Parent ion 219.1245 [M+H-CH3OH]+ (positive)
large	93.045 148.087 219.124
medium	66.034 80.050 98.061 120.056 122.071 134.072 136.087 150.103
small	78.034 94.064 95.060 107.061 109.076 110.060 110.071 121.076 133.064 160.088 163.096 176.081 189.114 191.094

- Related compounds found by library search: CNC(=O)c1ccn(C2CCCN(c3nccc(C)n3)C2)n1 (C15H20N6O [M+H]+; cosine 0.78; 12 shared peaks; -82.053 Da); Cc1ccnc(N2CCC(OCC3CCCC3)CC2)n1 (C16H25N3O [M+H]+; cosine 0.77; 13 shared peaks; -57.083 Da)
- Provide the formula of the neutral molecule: C12H18N4O2
- Which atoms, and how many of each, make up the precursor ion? C11H15N4O+
- Which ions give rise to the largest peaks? 150.103 C8H12N3+; 148.087 C8H10N3+; 136.087 C7H10N3+; 134.072 C7H8N3+; 122.071 C6H8N3+; 120.056 C6H6N3+; 98.061 C5H8NO+; 93.045 C5H5N2+
- Structure, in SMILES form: Cc1ccnc(N2CCN(CCOC)C(=O)C2)n1
- Instrument: Bruker timsTOF Pro 2
- CE: 20/40/60 eV combined
- Collision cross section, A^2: 147.5
